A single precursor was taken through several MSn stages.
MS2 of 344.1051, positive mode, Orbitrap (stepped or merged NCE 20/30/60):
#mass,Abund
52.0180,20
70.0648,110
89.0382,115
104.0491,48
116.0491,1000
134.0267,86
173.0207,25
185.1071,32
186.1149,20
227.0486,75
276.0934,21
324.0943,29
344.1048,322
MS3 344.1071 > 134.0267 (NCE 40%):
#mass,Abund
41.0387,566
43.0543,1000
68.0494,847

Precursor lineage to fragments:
C17H18N3O3S+ -(C13H10N2O)-> C4H8NO2S+
adduct	[M+H]+
formula	C17H17N3O3S
smiles	N#Cc1cccc(Cn2cc(S(=O)(=O)N3CCCC3)ccc2=O)c1
name	3-{[2-OXO-5-(PYRROLIDINE-1-SULFONYL)-1,2-DIHYDROPYRIDIN-1-YL]METHYL}BENZONITRILE
